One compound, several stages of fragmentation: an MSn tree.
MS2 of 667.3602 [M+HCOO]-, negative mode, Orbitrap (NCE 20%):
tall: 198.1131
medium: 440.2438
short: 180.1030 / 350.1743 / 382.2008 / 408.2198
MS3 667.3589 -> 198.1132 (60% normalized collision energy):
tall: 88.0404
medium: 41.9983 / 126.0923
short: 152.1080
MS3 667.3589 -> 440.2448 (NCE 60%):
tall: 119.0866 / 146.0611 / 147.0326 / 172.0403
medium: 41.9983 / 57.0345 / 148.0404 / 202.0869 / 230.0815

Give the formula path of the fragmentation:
C37H51N2O9- -(C27H35NO6)-> C10H16NO3-
C37H51N2O9- -(C11H17NO4)-> C26H34NO5-
{"formula": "C36H50N2O7", "smiles": "COC1C=CC=CC=CCC(OC(=O)C(C)NC(=O)C2CCCCC2)C(C)C(O)C(C)=CCCc2cc(O)cc(c2)NC(=O)C1", "name": "Trienomycin A", "main_family": "Streptomycetaceae"}
